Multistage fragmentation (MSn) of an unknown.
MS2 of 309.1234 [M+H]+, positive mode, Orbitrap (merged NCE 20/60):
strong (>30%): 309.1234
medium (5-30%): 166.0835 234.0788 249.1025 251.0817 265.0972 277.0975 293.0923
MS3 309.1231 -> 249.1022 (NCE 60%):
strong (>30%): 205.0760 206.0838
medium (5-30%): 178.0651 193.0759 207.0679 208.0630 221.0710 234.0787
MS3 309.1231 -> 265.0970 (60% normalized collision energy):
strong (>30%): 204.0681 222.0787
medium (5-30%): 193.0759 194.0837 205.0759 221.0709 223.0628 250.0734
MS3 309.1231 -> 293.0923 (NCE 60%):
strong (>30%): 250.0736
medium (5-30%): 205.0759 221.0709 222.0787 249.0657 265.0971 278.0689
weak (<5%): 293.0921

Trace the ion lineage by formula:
C18H17N2O3+ -(C2H4O2)-> C16H13N2O+
C18H17N2O3+ -(C2H4O)-> C16H13N2O2+
C18H17N2O3+ -(CH4)-> C17H13N2O3+
Which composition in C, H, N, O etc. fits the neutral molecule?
C18H16N2O3
2D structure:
COc1ccc(-c2cncnc2-c2ccc(OC)cc2O)cc1
